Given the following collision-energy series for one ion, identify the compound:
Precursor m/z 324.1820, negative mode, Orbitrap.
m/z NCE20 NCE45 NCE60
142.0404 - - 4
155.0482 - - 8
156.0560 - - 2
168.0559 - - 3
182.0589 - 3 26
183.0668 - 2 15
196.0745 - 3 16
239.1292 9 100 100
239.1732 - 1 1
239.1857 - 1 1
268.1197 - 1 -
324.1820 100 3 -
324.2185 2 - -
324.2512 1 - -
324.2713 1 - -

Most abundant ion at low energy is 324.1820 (C18H22N5O-); at high energy it is 239.1292 (C14H15N4-).
Adduct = [M-H]-
Fragments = 239.1292 C14H15N4-, 196.0745 C11H8N4-, 183.0668 C10H7N4-, 182.0589 C10H6N4-
Formula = C18H23N5O
Smiles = CCCNC(=O)c1c(N)n(CC(C)C)c2nc3ccccc3nc12
